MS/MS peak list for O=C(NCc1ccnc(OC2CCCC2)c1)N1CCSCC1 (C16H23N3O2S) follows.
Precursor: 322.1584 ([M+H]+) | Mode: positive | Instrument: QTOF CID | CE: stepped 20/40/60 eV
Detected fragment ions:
ProductMz, INTENSITY
76.023, 0.098
80.051, 0.025
104.054, 0.487
105.052, 0.035
130.033, 0.042
133.041, 0.076
151.051, 0.278
254.097, 1.000
322.159, 0.039
